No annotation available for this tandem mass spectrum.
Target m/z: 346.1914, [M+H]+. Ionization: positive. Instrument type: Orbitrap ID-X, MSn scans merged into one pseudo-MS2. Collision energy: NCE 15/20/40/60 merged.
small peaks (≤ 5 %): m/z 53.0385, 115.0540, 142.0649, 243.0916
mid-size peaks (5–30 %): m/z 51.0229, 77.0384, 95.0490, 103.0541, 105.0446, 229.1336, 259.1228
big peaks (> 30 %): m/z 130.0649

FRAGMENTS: 259.1228 C18H15N2+; 229.1336 C14H17N2O+; 130.0649 C9H8N+; 95.0490 C6H7O+; 77.0384 C6H5+
DIAGNOSTIC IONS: 77.0384 = phenyl
FORMULA: C22H23N3O
RDBE: 13
GROUPS: amide, benzene ring, indole
SMILES: CCCC(=O)N(Cc1cccc2[nH]ccc12)Cc1cccc2[nH]ccc12
